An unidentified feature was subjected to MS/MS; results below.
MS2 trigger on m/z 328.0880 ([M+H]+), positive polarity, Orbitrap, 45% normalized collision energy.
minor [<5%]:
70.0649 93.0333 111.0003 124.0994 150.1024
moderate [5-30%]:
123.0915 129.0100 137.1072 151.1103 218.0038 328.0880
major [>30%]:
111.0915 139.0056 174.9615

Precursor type [M+H]+; M(neutral) = 328.0880 - 1.0073 = 327.0807 Da.
Mass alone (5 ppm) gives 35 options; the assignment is C14H18ClN3O2S, error -0.3 ppm, RDBE 7.
Consistent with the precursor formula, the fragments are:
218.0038 C8H9ClNO2S+, loss of C6H10N2
174.9615 C6H4ClO2S+, loss of C8H15N3
151.1103 C8H13N3+, loss of C6H6ClO2S
137.1072 C8H13N2+, loss of C6H6ClNO2S
124.0994 C7H12N2+, loss of C7H7ClNO2S
123.0915 C7H11N2+, loss of C7H8ClNO2S
111.0915 C6H11N2+, loss of C8H8ClNO2S
Fragmentation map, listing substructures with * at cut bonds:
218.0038 *CCNS(=O)(=O)c1ccc(Cl)cc1
174.9615 *S(=O)(=O)c1ccc(Cl)cc1
151.1103 *NCCn1nc(C)c(C)c1C
137.1072 *CCn1nc(C)c(C)c1C
Taken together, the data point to Cc1nn(CCNS(=O)(=O)c2ccc(Cl)cc2)c(C)c1C (C14H18ClN3O2S).
